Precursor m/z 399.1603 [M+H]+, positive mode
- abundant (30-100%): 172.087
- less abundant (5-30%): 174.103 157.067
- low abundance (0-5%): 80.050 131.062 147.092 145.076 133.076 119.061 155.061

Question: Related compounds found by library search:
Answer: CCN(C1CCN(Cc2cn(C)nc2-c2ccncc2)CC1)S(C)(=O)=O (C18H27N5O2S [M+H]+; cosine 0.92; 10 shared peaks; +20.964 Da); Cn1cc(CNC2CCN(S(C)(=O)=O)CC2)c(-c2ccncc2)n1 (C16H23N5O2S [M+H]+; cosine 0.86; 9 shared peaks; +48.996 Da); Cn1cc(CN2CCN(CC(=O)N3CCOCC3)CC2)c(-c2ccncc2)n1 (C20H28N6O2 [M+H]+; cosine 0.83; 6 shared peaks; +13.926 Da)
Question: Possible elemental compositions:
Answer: C19H22N6O2S (+1.3 ppm), C12H25ClFN8O2P (+4.9 ppm), C27H23FS (+6.5 ppm), C24H22N4S (-8.8 ppm), C10H25ClF2N6O6 (+9.6 ppm); 138 CHNOPSFCl formulas within 10 ppm
Question: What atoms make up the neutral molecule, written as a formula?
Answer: C19H22N6O2S
Question: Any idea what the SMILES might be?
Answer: Cn1cc(CN2CCN(S(=O)(=O)c3cccnc3)CC2)c(-c2ccncc2)n1
Question: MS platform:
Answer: Bruker timsTOF Pro 2
Question: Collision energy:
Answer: 40 eV
Question: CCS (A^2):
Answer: 189.7
